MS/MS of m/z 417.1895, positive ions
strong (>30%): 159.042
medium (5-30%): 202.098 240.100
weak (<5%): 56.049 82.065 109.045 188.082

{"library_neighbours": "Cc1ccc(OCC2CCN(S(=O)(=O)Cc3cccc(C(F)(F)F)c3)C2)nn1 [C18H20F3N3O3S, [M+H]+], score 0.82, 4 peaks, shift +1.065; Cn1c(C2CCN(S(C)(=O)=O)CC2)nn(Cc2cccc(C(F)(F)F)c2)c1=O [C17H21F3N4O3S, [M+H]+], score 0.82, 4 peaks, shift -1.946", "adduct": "[M+H]+", "formula": "C22H23F3N4O", "fragments": "240.100 C13H13F3N+; 202.098 C11H12N3O+; 159.042 C8H6F3+; 109.045 C7H6F+; 82.065 C5H8N+", "smiles": "Cn1nc(C2CCN(Cc3cccc(C(F)(F)F)c3)CC2)n(-c2ccccc2)c1=O", "instrument": "Orbitrap ID-X", "collision_energy": "NCE 60"}
